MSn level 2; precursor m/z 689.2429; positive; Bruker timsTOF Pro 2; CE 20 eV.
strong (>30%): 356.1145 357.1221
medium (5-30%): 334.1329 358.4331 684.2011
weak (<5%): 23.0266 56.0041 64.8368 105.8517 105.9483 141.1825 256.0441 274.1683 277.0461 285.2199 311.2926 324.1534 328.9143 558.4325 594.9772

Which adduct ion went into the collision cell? [2M+Na]+
What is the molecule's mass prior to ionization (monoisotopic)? 333.1259
Proposed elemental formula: C15H19N5O2S
What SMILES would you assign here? CN(C)C(=O)C1CCCN1C(=O)c1csc(-c2cnn(C)c2)n1
Assigned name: N,N-dimethyl-1-[2-(1-methyl-1H-pyrazol-4-yl)-1,3-thiazole-4-carbonyl]pyrrolidine-2-carboxamide
